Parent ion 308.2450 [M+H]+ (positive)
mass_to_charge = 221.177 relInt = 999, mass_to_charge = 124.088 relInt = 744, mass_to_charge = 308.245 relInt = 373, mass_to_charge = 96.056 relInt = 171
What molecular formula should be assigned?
C16H29N5O
Output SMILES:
CCn1nc(C)c(CN2CCCCC2CN2CCOCC2)n1
Library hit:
4-({1-[(2-ethyl-5-methyl-2H-1,2,3-triazol-4-yl)methyl]piperidin-2-yl}methyl)morpholine
Which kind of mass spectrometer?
Bruker timsTOF Pro 2
Energy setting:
20/40/60 eV combined
CCS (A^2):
171.1
